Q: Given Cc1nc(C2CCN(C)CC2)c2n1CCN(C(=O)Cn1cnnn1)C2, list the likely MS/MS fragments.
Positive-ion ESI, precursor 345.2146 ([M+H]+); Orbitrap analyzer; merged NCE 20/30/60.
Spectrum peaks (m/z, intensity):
msms = {
    42.034: 167,
    70.065: 1000,
    96.080: 103,
    161.107: 81,
    202.134: 108,
    315.193: 182,
    317.209: 754,
    345.215: 299
}
